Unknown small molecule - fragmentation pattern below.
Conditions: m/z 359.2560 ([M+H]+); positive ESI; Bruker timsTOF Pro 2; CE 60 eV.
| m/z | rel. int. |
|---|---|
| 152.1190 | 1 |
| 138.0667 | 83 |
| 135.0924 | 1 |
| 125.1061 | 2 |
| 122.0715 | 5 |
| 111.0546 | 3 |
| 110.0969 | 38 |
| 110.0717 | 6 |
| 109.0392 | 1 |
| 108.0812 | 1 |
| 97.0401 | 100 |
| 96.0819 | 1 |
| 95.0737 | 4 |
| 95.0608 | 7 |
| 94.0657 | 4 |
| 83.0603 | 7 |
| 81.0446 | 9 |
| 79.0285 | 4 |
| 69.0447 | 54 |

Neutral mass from [M+H]+: 359.2560 - 1.0073 = 358.2487 Da.
19 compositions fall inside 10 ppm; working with C19H30N6O (+1.7 ppm; RDBE 8).
Fragment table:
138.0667 C6H8N3O+, loss of C13H23N3
110.0969 C7H12N+, loss of C12H19N5O
97.0401 C4H5N2O+, loss of C15H26N4
95.0608 C5H7N2+, loss of C14H24N4O
83.0603 C4H7N2+, loss of C15H24N4O
81.0446 C4H5N2+, loss of C15H26N4O
69.0447 C3H5N2+, loss of C16H26N4O
Fragments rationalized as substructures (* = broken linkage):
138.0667 *CN(C)c1nccnc1O*
110.0969 *CC1CCCN(C)C1*
97.0401 *Oc1nccnc1*
95.0608 *C(*)c1cncn1C
The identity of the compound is CC(C)Oc1nccnc1N(C)CC1CCCN(C)C1c1cncn1C, formula C19H30N6O.
